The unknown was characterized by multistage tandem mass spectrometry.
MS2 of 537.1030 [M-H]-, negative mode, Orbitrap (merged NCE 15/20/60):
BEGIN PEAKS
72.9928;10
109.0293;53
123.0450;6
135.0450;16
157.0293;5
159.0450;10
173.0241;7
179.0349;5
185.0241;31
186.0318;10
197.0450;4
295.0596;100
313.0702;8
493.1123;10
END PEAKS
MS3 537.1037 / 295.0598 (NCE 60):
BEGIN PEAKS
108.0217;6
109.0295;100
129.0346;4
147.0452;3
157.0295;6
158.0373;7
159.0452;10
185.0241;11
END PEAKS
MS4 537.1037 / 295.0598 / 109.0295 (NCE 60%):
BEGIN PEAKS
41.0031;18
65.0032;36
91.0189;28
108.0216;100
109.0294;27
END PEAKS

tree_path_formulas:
C27H21O12-, minus C10H10O7 gives C17H11O5-, minus C11H6O3 gives C6H5O2-
Q: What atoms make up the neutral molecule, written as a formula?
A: C27H22O12
Q: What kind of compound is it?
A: 2-arylbenzofuran flavonoids
Q: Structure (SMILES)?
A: c1(O)ccc(C2Oc3c(O)ccc(C=CC(=O)O)c3C2C(=O)OC(Cc2ccc(O)c(O)c2)C(=O)O)cc1O
